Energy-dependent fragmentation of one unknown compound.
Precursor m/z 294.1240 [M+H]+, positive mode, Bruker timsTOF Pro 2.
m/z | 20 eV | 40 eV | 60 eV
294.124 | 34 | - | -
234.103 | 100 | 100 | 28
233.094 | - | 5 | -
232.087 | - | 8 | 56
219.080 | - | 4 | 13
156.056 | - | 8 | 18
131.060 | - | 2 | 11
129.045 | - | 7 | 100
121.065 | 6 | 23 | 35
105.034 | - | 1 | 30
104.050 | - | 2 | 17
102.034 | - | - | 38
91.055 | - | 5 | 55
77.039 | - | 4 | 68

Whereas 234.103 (C15H12N3+) is the most intense fragment under gentle conditions, 129.045 (C8H5N2+) prevails under harsh ones.
List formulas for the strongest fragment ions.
234.103 C15H12N3+, 232.087 C15H10N3+, 156.056 C9H6N3+, 131.060 C8H7N2+, 129.045 C8H5N2+, 121.065 C8H9O+, 105.034 C7H5O+, 104.050 C7H6N+
Molecular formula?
C17H15N3O2
Write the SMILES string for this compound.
COC(C(=O)Nc1ccc2nccnc2c1)c1ccccc1
